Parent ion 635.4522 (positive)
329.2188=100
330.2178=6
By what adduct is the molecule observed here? [2M+Na]+. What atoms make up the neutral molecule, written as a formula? C18H30N2O2. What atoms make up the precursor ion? C36H60N4NaO4+. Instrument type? Bruker timsTOF Pro 2. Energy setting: 60 eV. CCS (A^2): 249.9.
